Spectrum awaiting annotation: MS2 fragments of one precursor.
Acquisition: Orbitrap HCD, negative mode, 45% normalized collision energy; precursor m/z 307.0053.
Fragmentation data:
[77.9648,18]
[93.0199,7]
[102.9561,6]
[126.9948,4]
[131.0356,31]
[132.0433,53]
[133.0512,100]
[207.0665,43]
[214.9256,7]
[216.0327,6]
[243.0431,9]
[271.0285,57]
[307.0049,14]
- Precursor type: [M-H]-
- Which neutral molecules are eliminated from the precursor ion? ClH (hydrogen chloride) to 271.0285
- What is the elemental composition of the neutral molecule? C12H9ClN4O2S
- Which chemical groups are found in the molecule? aniline nitrogen; sulfonamide; benzene ring; pyridine; aryl chloride
- What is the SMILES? O=S(=O)(Nc1cccn2ncnc12)c1ccccc1Cl
